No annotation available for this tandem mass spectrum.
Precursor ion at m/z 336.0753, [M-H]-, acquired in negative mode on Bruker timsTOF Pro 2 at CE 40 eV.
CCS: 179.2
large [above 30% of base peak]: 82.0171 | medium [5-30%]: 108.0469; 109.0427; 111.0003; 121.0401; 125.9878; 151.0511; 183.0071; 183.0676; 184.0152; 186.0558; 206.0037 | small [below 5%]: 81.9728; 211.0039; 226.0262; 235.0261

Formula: C15H16ClN3O4
Smiles: COc1ccc(C(=O)NC2COCC2Oc2cn[nH]c2)cc1Cl
Name: 3-chloro-4-methoxy-N-[(3S,4S)-4-(1H-pyrazol-4-yloxy)oxolan-3-yl]benzamide
